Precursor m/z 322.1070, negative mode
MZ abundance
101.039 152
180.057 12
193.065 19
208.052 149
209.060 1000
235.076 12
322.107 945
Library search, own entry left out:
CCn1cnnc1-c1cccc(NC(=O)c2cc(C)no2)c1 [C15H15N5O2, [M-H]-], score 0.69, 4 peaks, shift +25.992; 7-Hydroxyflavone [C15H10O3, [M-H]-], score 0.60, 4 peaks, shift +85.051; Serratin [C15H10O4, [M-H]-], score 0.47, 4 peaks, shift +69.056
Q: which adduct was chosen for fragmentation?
[M-H]-
What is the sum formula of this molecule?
C19H17NO4
Structure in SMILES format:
c1(-c2ccccc2)oc2ccc(O)cc2c1C(=O)N1CCOCC1
Which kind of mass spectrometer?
Orbitrap ID-X
Which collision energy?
NCE 20/45/60 merged
